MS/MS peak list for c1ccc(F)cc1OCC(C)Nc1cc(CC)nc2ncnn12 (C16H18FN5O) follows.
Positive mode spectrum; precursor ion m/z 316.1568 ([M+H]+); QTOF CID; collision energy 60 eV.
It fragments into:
    77.0386|0.19
    95.0313|0.46
    96.0559|0.39
    97.0451|0.25
    123.0670|1.00
    125.0402|0.57
    149.0704|0.24
    164.0933|0.22
CCS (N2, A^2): 173.8
